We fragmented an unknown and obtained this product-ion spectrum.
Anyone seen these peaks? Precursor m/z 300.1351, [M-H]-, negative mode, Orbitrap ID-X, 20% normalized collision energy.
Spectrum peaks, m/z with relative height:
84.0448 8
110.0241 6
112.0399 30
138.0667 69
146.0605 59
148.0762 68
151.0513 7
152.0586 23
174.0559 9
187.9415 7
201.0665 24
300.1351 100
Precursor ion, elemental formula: C16H18N3O3-
Can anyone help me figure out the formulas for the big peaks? 174.0559 C10H8NO2-; 152.0586 C7H8N2O2-; 151.0513 C7H7N2O2-; 148.0762 C9H10NO-; 146.0605 C9H8NO-; 138.0667 C6H8N3O-; 110.0241 C5H4NO2-; 84.0448 C4H6NO-
Composition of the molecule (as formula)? C16H19N3O3
Calculate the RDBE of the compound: 9
Functional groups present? phenol, urea, benzene ring
Elucidated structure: c12ccc(O)cc1CN(C(=O)Nc1c(C)noc1CC)CC2
